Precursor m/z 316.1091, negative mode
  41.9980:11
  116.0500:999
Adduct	[M-H]-
Candidate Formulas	C19H15N3O2 (-0.2 ppm), C11H16F5N3O2 (+0.3 ppm), C10H21ClFN3O5 (+3.2 ppm), C9H21FN3O6P (+3.7 ppm), C12H12FN9O (+4.7 ppm); 26 CHNOPSFCl formulas within 5 ppm
Formula	C19H15N3O2
Smiles	c1[nH]c2ccccc2c1C(=O)NCc1ccc(-c2ccoc2)nc1
Instrument	Orbitrap ID-X
Collision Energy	NCE 60
